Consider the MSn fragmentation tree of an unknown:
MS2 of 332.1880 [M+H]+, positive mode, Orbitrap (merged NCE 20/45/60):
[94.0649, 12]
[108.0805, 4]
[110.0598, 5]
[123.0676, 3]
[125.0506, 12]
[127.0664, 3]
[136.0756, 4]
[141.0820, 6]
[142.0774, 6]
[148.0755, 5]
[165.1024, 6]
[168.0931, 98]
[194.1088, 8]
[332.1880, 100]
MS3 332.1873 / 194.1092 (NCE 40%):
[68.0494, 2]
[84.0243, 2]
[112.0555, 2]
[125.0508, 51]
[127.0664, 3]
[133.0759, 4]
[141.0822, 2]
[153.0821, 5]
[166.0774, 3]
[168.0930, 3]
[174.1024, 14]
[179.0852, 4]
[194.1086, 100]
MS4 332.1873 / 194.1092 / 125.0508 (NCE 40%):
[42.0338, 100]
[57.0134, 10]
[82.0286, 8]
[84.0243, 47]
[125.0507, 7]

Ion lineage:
C17H23FN5O+, minus C7H10N2O gives C10H13FN3+, minus C4H7N gives C6H6FN2+
Give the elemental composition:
C17H22FN5O
Compound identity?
4-{[4-(5-fluoro-2,6-dimethylpyrimidin-4-yl)piperazin-1-yl]methyl}-1-methyl-1,2-dihydropyridin-2-one
Which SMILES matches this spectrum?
N1(Cc2ccn(C)c(=O)c2)CCN(c2nc(C)nc(C)c2F)CC1
